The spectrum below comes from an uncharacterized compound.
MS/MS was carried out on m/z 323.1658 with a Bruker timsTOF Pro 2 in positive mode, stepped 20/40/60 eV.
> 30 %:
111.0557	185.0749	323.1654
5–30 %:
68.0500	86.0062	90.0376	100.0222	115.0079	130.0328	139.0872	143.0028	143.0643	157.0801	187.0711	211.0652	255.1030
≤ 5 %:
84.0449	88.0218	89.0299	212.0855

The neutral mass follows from [M+H]+ as 323.1658 - 1.0073 = 322.1585 Da.
The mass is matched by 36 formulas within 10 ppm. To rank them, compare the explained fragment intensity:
C14H22N6OS +2.9 ppm, 98%
C13H26N2O5S +7.1 ppm, 97%
C11H23FN6O2S -0.6 ppm, 87%
C14H22N6OS (+2.9 ppm, RDBE 7) gives the best fit to the product ions.
The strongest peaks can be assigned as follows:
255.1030 C9H15N6OS+, loss of C5H8
211.0652 C8H11N4OS+, loss of C6H12N2
185.0749 C8H13N2OS+, loss of C6H10N4
143.0643 C6H11N2S+, loss of C8H12N4O
130.0328 C5H8NOS+, loss of C9H15N5
111.0557 C5H7N2O+, loss of C9H16N4S
90.0376 C3H8NS+, loss of C11H15N5O
Answer: C14H22N6OS, CCN(CC(C)C#N)C(=O)CSc1nnnn1C1CCCC1
